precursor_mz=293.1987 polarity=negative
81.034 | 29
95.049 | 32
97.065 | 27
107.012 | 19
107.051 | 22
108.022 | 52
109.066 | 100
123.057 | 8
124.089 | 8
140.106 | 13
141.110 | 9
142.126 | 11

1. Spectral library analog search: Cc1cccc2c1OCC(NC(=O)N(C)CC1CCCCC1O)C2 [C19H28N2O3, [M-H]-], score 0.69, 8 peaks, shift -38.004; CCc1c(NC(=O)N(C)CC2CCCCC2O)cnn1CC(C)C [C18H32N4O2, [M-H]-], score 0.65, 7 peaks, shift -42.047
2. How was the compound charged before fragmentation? [M-H]-
3. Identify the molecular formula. C15H26N4O2
4. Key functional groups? alcohol, urea, pyrazole
5. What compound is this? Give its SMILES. CCCn1cc(NC(=O)N(C)CC2CCCCC2O)cn1
6. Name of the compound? 1-[(2-hydroxycyclohexyl)methyl]-1-methyl-3-(1-propyl-1H-pyrazol-4-yl)urea
7. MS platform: Bruker timsTOF Pro 2
8. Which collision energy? 60 eV
9. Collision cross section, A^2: 179.7
